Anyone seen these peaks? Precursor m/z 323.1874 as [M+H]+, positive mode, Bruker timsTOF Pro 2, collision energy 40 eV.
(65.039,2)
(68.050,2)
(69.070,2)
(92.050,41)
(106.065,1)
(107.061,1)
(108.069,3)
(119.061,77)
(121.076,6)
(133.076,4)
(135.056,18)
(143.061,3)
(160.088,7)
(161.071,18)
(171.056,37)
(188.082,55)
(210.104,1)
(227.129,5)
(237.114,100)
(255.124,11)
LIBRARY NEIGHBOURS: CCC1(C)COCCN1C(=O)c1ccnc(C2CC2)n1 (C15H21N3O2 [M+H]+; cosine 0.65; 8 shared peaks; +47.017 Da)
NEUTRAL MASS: 322.1794
FORMULA: C19H22N4O
SMILES: c1ccc(NC2CCCC2)cc1NC(=O)c1ccnc(C2CC2)n1
